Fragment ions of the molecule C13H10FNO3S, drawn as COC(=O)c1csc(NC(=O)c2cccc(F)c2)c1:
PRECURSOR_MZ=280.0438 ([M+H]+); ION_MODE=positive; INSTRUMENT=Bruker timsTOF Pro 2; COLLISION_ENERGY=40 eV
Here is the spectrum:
msms = [
    (74.0151, 0.02, "C6H2+"),
    (75.0230, 0.08, "C6H3+"),
    (95.0294, 0.93, "C6H4F+"),
    (123.0246, 1.00, "C7H4FO+")
]
Collision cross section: 163.4
